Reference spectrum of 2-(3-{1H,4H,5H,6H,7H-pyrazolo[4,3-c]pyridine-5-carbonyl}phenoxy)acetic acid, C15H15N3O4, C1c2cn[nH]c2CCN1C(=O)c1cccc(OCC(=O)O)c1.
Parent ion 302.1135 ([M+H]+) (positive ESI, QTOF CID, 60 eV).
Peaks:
strong (>30%): 75.0230 77.0390 81.0337 92.0260 105.0335 109.0287 121.0289
medium (5-30%): 151.0397
Ion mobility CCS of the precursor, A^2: 170.5
